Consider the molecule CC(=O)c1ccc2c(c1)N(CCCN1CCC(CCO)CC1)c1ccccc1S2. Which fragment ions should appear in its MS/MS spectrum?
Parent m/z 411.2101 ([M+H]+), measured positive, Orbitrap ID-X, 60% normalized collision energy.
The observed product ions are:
{"m_z": [44.0496, 70.0651, 79.0542, 81.0698, 96.0808, 98.0965, 112.1121, 124.1121, 128.1070, 142.1227, 170.1541, 212.0528, 222.0914, 239.0762, 254.0632], "height": [16.2, 18.3, 3.1, 8.9, 9.5, 3.0, 9.2, 9.1, 2.7, 100.0, 32.4, 2.5, 9.9, 3.0, 6.6]}
